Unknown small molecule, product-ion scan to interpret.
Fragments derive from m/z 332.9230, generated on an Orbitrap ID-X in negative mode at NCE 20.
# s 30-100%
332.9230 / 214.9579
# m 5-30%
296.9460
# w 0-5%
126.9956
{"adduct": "[M-H]-", "formula": "C12H8Cl2O3S2", "smiles": "O=C(CS(=O)(=O)c1ccc(Cl)cc1)c1ccc(Cl)s1"}
